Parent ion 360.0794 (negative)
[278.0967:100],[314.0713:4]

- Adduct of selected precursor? [M+HCOO]-
- Possible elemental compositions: C13H18ClN3O2S (+1.2 ppm), C19H10FN3O (+1.3 ppm), C11H23ClNO3PS (-4.1 ppm), C9H18ClN3O7 (-6.8 ppm); 57 CHNOPSFCl formulas within 10 ppm
- State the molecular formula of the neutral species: C13H18ClN3O2S
- Label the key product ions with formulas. 314.0713 C13H17ClN3O2S-; 278.0967 C13H16N3O2S-
- Deduced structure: CCNC(=O)N1CCN(C(=O)Cc2ccc(Cl)s2)CC1
- MS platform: Bruker timsTOF Pro 2
- Collision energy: 20 eV
- Collision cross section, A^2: 194.5
